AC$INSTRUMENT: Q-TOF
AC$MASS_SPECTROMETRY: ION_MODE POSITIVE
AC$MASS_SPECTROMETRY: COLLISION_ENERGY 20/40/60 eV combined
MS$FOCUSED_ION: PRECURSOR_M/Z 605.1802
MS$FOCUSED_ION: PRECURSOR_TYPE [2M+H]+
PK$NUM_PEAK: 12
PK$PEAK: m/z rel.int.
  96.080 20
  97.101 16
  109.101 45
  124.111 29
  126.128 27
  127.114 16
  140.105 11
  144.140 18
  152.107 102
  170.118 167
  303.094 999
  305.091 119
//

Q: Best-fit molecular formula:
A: C13H19ClN2O2S
Q: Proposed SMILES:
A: O=C(Nc1ccsc1Cl)N1CCCC(CCO)CC1
Q: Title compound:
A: N-(2-chlorothiophen-3-yl)-4-(2-hydroxyethyl)azepane-1-carboxamide
